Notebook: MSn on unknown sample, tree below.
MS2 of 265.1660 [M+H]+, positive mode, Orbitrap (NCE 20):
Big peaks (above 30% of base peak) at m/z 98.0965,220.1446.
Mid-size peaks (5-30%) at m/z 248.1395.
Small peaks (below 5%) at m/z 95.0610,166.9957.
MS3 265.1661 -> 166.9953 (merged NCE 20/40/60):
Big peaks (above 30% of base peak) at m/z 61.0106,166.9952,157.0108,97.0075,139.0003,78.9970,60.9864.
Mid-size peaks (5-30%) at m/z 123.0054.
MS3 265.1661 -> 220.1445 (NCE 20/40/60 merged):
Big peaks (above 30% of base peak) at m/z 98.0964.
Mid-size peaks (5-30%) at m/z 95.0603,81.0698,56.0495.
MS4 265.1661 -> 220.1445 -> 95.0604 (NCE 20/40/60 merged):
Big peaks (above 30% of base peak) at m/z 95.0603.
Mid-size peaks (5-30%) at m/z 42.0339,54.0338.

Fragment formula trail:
C13H21N4O2+ -(CH3NO)-> C12H18N3O+ -(C7H11NO)-> C5H7N2+
- Identify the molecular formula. C13H20N4O2
- Structure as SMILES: Cn1cc(CC(=O)NC2(C(N)=O)CCCCC2)cn1
